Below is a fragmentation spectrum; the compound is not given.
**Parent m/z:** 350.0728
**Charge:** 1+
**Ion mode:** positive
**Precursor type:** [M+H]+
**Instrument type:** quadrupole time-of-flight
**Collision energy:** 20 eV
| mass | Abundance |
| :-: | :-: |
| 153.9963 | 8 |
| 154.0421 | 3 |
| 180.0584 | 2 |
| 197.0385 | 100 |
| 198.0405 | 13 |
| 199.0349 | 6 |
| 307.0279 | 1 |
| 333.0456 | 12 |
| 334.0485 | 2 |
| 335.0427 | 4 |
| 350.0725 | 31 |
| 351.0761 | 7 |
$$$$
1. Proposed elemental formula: C16H16ClN3O2S
2. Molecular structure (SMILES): NC(=O)c1ccc(C(=O)N2CCNCC2c2ccccc2Cl)s1
